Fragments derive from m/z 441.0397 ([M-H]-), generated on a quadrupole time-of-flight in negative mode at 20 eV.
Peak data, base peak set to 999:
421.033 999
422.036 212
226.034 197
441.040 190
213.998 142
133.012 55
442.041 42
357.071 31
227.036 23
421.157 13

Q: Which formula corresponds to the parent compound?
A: C21H15FN2O4S2
Q: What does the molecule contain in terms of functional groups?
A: amide; sulfone; benzene ring; furan; thiazole; aryl fluoride
Q: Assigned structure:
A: CS(=O)(=O)c1ccc(F)c(NC(=O)c2sc(-c3ccco3)nc2-c2ccccc2)c1
Q: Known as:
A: N-(2-fluoro-5-methanesulfonylphenyl)-2-(furan-2-yl)-4-phenyl-1,3-thiazole-5-carboxamide
